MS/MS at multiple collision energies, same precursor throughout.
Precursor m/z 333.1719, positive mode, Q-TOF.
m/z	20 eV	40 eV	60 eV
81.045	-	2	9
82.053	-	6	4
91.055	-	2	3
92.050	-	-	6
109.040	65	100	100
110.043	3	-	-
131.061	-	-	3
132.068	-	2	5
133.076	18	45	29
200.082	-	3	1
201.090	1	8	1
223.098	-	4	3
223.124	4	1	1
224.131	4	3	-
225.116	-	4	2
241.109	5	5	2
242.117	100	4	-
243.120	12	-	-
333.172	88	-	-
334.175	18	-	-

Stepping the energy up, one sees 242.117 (C13H14N4O+) lose its lead to 109.040 (C5H5N2O+).
1. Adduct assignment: [M+H]+
2. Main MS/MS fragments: 242.117 C13H14N4O+; 133.076 C8H9N2+; 109.040 C5H5N2O+
3. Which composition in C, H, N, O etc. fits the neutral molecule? C20H20N4O
4. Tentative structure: Cn1cnc(C(=O)N2CCN(Cc3ccccc3)c3ccccc32)c1
5. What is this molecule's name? 1-benzyl-4-(1-methyl-1H-imidazole-4-carbonyl)-1,2,3,4-tetrahydroquinoxaline
